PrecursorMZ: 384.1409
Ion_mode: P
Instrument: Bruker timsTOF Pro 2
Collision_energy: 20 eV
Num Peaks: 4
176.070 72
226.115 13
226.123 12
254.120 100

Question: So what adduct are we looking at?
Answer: [M+H]+
Question: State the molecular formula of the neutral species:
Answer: C22H19F2NO3
Question: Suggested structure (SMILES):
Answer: CCOc1ccccc1NC(=O)C(Oc1ccc(F)cc1F)c1ccccc1
